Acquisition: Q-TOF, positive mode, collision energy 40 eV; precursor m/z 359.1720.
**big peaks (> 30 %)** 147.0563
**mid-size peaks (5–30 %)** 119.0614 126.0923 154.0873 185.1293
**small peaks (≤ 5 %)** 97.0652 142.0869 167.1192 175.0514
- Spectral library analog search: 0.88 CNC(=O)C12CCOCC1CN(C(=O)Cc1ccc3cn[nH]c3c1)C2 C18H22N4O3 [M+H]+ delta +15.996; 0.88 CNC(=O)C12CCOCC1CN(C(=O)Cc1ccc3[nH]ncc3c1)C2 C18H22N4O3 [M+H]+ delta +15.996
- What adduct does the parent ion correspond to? [M+H]+
- Neutral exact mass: 358.1641
- Candidate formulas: C15H31FO4S2 (-0.2 ppm), C18H22N4O4 (+1.7 ppm), C10H26N6O6S (+3.5 ppm), C14H18N10O2 (+9.2 ppm); 67 CHNOPSFCl formulas within 10 ppm
- Formula: C18H22N4O4
- Give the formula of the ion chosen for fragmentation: C18H23N4O4+
- Label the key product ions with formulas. 185.1293 C9H17N2O2+, 167.1192 C9H15N2O+, 154.0873 C8H12NO2+, 147.0563 C8H7N2O+, 126.0923 C7H12NO+, 119.0614 C7H7N2+
- Structure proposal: CNC(=O)C12CCOCC1CN(C(=O)Cn1c(=O)[nH]c3ccccc31)C2
